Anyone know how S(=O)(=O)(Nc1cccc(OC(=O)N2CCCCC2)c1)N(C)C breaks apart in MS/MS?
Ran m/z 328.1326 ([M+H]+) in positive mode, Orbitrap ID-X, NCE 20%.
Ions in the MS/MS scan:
328.1339,179
283.0765,60
219.1137,21
112.0756,1000
69.0697,49
46.0650,29
